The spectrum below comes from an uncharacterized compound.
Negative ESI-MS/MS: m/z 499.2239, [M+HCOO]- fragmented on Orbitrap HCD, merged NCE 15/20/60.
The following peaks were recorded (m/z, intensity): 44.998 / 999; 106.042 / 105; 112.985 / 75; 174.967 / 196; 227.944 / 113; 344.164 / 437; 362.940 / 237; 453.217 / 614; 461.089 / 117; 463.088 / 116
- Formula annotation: C29H30N2O3
- SMILES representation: Cc1ccc(C(NC(=O)Cc2ccc(OCc3c(C)noc3C)cc2)c2ccccc2)c(C)c1
